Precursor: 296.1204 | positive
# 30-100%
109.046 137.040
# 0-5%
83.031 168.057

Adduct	[M+H]+
Candidate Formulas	C9H21N5O2S2 (-1.8 ppm), C16H19ClFNO (-2.7 ppm), C17H14FN3O (+3.5 ppm), C9H18F5N3S (-3.5 ppm), C12H14F5N3 (+7.9 ppm); 30 CHNOPSFCl formulas within 10 ppm
Formula	C17H14FN3O
Fragments	137.040 C8H6FO+; 109.046 C7H6F+
Smiles	Cc1cc(C(=O)Nc2c[nH]nc2-c2ccccc2)ccc1F
Instrument	Bruker timsTOF Pro 2
Collision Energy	40 eV
Ccs	176.4
